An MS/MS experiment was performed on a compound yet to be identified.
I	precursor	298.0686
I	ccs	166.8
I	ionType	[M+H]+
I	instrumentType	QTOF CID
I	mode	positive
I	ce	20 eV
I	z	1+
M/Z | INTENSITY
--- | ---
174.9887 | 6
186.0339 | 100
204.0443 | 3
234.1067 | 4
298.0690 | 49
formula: C12H15N3O2S2
smiles: Cc1cc(C)nc(NS(=O)(=O)c2cc(C)c(C)s2)n1
name: N-(4,6-dimethylpyrimidin-2-yl)-4,5-dimethylthiophene-2-sulfonamide
